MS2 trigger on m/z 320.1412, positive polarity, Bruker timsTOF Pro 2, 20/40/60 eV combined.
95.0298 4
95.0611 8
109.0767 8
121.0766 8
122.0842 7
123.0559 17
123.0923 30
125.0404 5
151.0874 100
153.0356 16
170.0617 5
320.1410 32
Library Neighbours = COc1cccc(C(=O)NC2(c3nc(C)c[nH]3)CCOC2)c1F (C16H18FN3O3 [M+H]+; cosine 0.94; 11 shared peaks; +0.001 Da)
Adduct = [M+H]+
Neutral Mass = 319.1332
Candidate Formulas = C16H18FN3O3 (+2.2 ppm), C16H18F5N (-6.3 ppm), C24H17N (-6.8 ppm); 45 CHNOPSFCl formulas within 10 ppm
Formula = C16H18FN3O3
Fragments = 170.0617 C8H9FNO2+; 153.0356 C8H6FO2+; 125.0404 C7H6FO+; 122.0842 C7H10N2+; 95.0298 C6H4F+
Smiles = COc1cc(C(=O)NC2(c3nc(C)c[nH]3)CCOC2)ccc1F
